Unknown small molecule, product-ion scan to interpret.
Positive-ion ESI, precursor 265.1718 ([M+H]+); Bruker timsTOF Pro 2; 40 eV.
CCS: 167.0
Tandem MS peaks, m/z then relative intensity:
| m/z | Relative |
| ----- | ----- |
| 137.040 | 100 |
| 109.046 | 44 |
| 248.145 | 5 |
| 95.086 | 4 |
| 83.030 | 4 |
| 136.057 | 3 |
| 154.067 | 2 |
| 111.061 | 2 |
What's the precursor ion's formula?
C15H22FN2O+
Give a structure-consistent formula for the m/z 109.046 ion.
C7H6F+
Neutral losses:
H3N (ammonia) to 248.145
Suggest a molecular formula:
C15H21FN2O
What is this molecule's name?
N-(2-amino-1-cyclopentylethyl)-4-fluoro-2-methylbenzamide
Structure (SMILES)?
N(C(=O)c1ccc(F)cc1C)C(CN)C1CCCC1
